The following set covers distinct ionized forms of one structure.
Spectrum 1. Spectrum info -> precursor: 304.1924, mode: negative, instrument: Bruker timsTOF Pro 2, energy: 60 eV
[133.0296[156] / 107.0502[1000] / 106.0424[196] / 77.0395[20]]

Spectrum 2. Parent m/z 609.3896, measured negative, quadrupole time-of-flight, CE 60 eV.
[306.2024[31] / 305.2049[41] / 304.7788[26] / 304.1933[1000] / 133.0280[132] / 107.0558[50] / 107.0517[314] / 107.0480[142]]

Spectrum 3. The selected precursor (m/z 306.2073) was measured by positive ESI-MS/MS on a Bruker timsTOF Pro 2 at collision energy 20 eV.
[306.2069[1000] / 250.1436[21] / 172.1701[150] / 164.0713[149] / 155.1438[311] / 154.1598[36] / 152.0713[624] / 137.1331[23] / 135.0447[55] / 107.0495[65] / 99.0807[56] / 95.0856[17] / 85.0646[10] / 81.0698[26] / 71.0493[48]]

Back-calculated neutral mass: 305.1997 from 304.1924 as [M-H]-; 305.1984 from 609.3896 as [2M-H]-; 305.2000 from 306.2073 as [M+H]+.
Formula: C18H27NO3
Fragments: from the [2M-H]- precursor, 304.1933 C18H26NO3-, 133.0280 C8H5O2-, 107.0517 C7H7O-
Smiles: CC(C)(C)C1OCCCC1CNC(=O)Cc1ccccc1O
